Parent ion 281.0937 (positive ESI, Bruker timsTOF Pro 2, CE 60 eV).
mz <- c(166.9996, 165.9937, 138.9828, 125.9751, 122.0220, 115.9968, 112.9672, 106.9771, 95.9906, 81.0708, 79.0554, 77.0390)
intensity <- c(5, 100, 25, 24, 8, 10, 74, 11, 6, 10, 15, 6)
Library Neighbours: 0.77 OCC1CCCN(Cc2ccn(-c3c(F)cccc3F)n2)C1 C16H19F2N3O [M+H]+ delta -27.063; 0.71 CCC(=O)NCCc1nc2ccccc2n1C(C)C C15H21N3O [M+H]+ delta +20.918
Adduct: [M+H]+
Formula: C11H15F3N2OS
Groups: alcohol, tertiary amine, thiazole, trifluoromethyl
Smiles: CC(C)(O)C1CN(Cc2ncc(C(F)(F)F)s2)C1
